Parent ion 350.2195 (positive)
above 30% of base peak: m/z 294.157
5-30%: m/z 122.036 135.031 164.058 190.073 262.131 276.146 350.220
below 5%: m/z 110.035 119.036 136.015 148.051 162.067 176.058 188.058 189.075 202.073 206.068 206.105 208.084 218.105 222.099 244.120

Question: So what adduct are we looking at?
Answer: [M+H]+
Question: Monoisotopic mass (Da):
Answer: 349.2114
Question: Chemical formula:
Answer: C17H27N5O3
Question: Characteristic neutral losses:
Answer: C4H8 (butene) to 294.157
Question: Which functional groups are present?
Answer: methoxy, morpholine, pyrazole, pyrimidine
Question: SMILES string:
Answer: COCC1CN(c2nc3c(cnn3C(C)(C)C)c(=O)[nH]2)CC(C)(C)O1
Question: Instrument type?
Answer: Bruker timsTOF Pro 2
Question: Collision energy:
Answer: stepped 20/40/60 eV
Question: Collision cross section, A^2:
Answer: 187.2
